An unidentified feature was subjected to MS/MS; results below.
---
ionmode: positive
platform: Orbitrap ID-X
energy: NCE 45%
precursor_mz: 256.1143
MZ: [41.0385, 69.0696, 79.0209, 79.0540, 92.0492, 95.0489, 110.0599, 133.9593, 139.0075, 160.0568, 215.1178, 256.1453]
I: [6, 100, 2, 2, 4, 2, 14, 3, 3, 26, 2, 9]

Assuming [M+H]+, what neutral mass results? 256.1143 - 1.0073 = 255.1070 Da.
Q: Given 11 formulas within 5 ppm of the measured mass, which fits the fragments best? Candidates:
C13H15F2NO2 -0.2 ppm, 94%
C8H13N7O3 -3.8 ppm, 78%
C16H14FNO +4.2 ppm, 78%
C16H17NS -4.5 ppm, 68%
Best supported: C13H15F2NO2, mass error -0.2 ppm, RDBE 6.
So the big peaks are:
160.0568 C7H8F2NO+, loss of C6H8O
110.0599 C6H8NO+, loss of C7H8F2O
92.0492 C6H6N+, loss of C7H10F2O2
69.0696 C5H9+, loss of C8H7F2NO2
41.0385 C3H5+, loss of C10H11F2NO2
With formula C13H15F2NO2, the structure that explains the spectrum is O=C(Nc1ccc(OC(F)F)cc1)C1CCCC1.
